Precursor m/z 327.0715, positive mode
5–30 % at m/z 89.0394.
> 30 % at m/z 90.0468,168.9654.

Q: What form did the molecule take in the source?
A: [M+H]+
Q: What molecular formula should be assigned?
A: C14H19BrN2O2
Q: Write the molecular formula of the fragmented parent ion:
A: C14H20BrN2O2+
Q: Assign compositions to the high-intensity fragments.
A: 168.9654 C7H6Br+, 90.0468 C7H6+, 89.0394 C7H5+
Q: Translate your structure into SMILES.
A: O1CCC(N(CC(N)=O)Cc2cccc(Br)c2)CC1
Q: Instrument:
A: Bruker timsTOF Pro 2
Q: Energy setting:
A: 60 eV
Q: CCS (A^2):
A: 167.4
